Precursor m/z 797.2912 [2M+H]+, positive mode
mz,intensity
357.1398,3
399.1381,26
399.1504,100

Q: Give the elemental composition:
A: C20H22N4O3S
Q: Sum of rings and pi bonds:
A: 12
Q: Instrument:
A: Bruker timsTOF Pro 2
Q: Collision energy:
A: 20 eV
Q: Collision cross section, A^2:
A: 283.2
